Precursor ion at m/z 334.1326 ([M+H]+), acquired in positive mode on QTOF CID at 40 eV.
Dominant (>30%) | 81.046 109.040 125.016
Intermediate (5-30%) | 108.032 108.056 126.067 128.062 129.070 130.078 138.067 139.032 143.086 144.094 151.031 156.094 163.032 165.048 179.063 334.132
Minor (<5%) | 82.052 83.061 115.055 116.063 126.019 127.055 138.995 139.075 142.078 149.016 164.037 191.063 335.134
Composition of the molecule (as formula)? C17H20ClN3O2. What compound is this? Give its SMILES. C(=O)(Cc1ncc[nH]1)NCC1(c2ccccc2Cl)CCOCC1.
